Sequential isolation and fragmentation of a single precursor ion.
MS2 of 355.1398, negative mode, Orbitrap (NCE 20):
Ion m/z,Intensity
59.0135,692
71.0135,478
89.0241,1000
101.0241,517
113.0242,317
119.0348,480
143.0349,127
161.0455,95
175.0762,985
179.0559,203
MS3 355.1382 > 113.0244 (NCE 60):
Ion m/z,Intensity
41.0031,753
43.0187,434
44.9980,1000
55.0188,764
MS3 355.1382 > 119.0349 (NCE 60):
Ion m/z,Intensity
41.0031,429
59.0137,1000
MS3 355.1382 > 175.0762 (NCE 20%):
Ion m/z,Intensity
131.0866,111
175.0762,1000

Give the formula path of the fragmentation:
C17H23O8- -(C12H18O5)-> C5H5O3-
C17H23O8- -(C13H16O4)-> C4H7O4-
C17H23O8- -(C6H12O6)-> C11H11O2-
{"adduct": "[M-H]-", "formula": "C17H24O8", "smiles": "O=C(O)CC(CCc1ccccc1)OC1OC(CO)C(O)C(O)C1O"}
